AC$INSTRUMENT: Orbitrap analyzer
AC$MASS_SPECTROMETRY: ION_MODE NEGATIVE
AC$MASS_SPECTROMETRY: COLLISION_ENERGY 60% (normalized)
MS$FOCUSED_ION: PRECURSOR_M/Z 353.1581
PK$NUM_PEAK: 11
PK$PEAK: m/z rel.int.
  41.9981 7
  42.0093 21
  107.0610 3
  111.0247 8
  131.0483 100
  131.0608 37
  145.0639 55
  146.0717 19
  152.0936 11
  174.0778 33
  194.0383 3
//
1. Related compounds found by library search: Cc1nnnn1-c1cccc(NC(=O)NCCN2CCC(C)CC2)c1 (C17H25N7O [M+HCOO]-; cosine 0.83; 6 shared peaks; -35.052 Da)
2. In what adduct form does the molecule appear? [M-H]-
3. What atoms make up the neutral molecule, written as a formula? C15H18N10O
4. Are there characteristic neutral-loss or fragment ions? 41.9981 = cyanate
5. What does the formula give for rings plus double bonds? 12
6. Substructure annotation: urea, benzene ring
7. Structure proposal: c1(-n2nnnc2C)cccc(NC(=O)NC2CCc3nnnn3CC2)c1
